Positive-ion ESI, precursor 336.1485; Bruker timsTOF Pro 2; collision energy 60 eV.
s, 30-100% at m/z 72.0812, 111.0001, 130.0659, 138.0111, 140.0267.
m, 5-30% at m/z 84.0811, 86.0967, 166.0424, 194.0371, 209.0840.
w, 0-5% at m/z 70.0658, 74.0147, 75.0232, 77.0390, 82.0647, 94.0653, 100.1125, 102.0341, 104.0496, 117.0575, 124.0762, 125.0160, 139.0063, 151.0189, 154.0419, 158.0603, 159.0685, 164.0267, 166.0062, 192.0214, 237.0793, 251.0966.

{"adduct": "[M+H]+", "formula": "C17H22ClN3O2", "smiles": "CCN1CCCN(C2CCN(c3ccccc3Cl)C2=O)CC1=O"}
